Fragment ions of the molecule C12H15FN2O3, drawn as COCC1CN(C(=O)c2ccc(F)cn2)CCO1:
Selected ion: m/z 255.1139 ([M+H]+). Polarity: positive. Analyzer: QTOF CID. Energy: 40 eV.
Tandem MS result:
76.018 ... 5.5, 96.025 ... 100.0, 123.036 ... 12.5, 124.020 ... 17.9, 167.062 ... 3.4
